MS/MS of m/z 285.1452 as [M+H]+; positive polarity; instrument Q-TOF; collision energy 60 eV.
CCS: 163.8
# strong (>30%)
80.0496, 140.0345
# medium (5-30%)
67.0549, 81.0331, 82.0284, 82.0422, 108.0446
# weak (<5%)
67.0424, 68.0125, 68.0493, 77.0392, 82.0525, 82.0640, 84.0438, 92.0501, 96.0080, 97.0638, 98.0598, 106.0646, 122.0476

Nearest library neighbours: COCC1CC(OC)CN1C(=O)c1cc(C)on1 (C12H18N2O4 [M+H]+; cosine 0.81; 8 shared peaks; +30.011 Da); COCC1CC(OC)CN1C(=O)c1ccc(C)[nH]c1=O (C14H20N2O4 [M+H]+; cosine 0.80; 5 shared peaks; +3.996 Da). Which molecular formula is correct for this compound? C13H20N2O5. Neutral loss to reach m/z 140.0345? C7H15NO2. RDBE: 5. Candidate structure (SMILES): COCc1cc(C(=O)N2CC(OC)CC2COC)no1.
